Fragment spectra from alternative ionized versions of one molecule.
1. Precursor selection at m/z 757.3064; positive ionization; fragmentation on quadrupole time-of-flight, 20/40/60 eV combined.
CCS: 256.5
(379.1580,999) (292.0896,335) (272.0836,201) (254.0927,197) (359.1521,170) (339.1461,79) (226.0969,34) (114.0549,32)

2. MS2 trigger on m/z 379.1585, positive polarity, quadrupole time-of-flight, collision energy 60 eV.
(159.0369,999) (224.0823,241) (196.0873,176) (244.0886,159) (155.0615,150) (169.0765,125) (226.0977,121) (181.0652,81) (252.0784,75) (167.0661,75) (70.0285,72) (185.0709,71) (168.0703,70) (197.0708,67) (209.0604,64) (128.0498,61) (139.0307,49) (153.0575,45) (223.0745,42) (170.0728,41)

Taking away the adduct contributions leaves 378.1496 from 757.3064 as [2M+H]+; 378.1512 from 379.1585 as [M+H]+.
Q: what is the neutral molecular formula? C18H20F2N4O3. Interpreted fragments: from the [2M+H]+ precursor, 379.1580 C18H21F2N4O3+; 292.0896 C14H12F2N3O2+; 254.0927 C14H12N3O2+; 226.0969 C13H12N3O+; 114.0549 C5H8NO2+. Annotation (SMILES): Cc1ccc(NC(=O)c2cn(C)nc2C(F)F)cc1C(=O)N1CCOCC1.
